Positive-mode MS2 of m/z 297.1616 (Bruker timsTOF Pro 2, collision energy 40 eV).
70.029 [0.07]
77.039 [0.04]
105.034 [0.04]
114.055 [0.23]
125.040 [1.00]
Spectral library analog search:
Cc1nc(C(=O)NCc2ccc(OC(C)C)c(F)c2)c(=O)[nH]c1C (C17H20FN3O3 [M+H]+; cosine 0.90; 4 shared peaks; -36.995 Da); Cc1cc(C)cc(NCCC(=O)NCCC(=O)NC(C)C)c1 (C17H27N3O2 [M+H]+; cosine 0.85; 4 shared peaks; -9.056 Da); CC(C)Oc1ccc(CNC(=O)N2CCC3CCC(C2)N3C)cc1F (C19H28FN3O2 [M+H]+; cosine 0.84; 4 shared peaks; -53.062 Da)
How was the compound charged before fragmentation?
[M+H]+
What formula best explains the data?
C15H21FN2O3
The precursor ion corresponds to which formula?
C15H22FN2O3+
Assign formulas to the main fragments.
125.040 C7H6FO+, 114.055 C5H8NO2+, 105.034 C7H5O+, 77.039 C6H5+, 70.029 C3H4NO+
Signature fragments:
77.039 = phenyl
In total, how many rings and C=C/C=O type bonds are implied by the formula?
6
Predicted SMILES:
c1c(CNC(=O)N2CCOCC2)ccc(OC(C)C)c1F
